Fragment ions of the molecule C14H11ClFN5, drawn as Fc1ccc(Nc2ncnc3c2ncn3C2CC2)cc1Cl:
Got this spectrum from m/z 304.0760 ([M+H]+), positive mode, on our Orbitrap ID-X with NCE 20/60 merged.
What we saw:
41.0385 | 4%; 228.0682 | 5%; 262.0292 | 29%; 263.0370 | 2%; 264.0449 | 12%; 268.0997 | 2%; 304.0760 | 100%
